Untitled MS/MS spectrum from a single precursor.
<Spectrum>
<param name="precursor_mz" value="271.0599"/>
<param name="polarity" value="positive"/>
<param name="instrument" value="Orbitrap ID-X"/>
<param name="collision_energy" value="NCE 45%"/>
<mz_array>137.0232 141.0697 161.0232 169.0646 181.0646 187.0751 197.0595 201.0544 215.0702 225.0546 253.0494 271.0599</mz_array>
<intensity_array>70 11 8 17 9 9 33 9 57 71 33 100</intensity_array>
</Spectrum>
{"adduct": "[M+H]+", "neutral_losses": "H2O (water) to 253.0494", "formula": "C15H10O5", "smiles": "O=c1c(-c2ccc(O)c(O)c2)coc2cc(O)ccc12", "name": "3',4',7-Trihydroxyisoflavone", "main_family": "Fabaceae"}
